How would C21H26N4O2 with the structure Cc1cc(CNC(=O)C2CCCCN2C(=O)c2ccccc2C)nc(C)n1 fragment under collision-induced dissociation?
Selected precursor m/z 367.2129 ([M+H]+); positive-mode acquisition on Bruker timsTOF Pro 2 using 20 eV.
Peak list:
No.|peak_mz|Relative
1|119.0495|15
2|202.1232|50
3|230.1183|100
4|367.2130|3
Ion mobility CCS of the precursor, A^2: 186.6
